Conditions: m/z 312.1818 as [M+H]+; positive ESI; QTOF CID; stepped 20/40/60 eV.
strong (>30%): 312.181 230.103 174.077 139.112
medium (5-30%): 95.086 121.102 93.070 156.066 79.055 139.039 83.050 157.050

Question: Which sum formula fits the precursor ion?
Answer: C16H26NO5+
Question: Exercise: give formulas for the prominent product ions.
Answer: 230.103 C10H16NO5+, 174.077 C7H12NO4+, 139.112 C9H15O+, 121.102 C9H13+, 95.086 C7H11+
Question: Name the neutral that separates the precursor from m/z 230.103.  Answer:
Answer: C6H10
Question: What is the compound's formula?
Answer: C16H25NO5
Question: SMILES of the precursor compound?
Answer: C12(CCCC1)CC(NC(=O)C1=CC(O)C(O)C(O)C1)CCO2
Question: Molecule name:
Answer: (3R,4S,5R)-3,4,5-trihydroxy-N-{6-oxaspiro[4.5]decan-9-yl}cyclohex-1-ene-1-carboxamide
